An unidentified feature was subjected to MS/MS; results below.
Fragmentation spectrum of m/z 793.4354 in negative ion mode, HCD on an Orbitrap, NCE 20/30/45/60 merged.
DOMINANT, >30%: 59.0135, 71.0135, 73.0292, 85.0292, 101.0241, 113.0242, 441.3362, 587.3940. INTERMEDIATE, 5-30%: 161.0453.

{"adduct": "[M-H]-", "formula": "C42H66O14", "groups": "carboxylic acid, alcohol, glycoside", "smiles": "CC1CCC2(C(=O)O)CCC3(C(=O)O)C(=CCC4C5(C)CCC(OC6OC(C)C(O)C(OC7OC(CO)C(O)C(O)C7O)C6O)C(C)(C)C5CCC43C)C2C1C", "name": "Quinovic acid glycoside 2", "reported_from": "Uncaria tomentosa"}
